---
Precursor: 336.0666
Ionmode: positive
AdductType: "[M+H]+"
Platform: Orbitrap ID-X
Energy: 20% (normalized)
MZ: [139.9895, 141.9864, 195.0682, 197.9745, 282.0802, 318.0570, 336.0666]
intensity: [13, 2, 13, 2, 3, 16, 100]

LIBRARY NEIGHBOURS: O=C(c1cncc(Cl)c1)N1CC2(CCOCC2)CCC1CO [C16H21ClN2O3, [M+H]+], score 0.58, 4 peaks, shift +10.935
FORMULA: C16H15Cl2N3O
PRECURSOR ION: C16H16Cl2N3O+
NEUTRAL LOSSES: H2O (water) to 318.0570
SMILES: O=C(Nc1cccc(Cl)c1N1CCCC1)c1cccnc1Cl
